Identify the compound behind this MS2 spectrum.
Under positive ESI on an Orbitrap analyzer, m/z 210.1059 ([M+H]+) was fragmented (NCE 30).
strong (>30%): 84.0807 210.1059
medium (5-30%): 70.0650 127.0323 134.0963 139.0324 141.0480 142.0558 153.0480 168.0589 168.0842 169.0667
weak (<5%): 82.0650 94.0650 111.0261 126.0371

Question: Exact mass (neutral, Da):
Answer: 209.0987
Question: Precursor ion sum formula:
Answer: C10H16N3S+
Question: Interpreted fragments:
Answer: 142.0558 C6H10N2S+, 127.0323 C5H7N2S+, 84.0807 C5H10N+
Question: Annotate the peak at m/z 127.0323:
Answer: C5H7N2S+
Question: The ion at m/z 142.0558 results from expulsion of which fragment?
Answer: C4H6N
Question: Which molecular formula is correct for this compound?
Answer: C10H15N3S
Question: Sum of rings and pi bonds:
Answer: 5
Question: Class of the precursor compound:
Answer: Organoheterocyclic compounds > Azepines
Question: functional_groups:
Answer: tertiary amine; aniline nitrogen; thiazole
Question: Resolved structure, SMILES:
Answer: C=CCN1CCc2nc(N)sc2CC1
Question: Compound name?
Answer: Talipexole
